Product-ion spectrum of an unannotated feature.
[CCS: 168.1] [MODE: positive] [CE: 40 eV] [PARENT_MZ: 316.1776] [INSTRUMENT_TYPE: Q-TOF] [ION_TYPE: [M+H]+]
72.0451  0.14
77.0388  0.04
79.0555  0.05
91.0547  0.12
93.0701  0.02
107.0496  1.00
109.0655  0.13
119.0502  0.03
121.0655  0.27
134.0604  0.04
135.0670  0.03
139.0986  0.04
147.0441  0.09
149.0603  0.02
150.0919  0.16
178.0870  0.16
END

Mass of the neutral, [M+H]+ basis: 316.1776 - 1.0073 = 315.1703 Da
10 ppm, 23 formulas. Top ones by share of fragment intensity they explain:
C13H22FN5O3 -1.1 ppm, 96%
C16H21N5O2 +2.5 ppm, 100%
C14H26N3O3P -2.7 ppm, 96%
C13H25N5O2S -8.2 ppm, 96%
The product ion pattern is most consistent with C16H21N5O2 (mass error +2.5 ppm, RDBE 9).
Annotated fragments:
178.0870 C10H12NO2+, loss of C6H10N4
150.0919 C9H12NO+, loss of C7H10N4O
147.0441 C9H7O2+, loss of C7H15N5
121.0655 C8H9O+, loss of C8H13N5O
109.0655 C7H9O+, loss of C9H13N5O
107.0496 C7H7O+, loss of C9H15N5O
91.0547 C7H7+, loss of C9H15N5O2; benzyl/tropylium
79.0555 C6H7+, loss of C10H15N5O2
72.0451 C3H6NO+, loss of C13H16N4O
The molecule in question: N-methyl-2-{2-[({5H,6H,7H,8H-[1,2,4]triazolo[1,5-a]pyridin-6-yl}amino)methyl]phenoxy}acetamide (C16H21N5O2), SMILES CNC(=O)COc1ccccc1CNC1CCc2ncnn2C1.
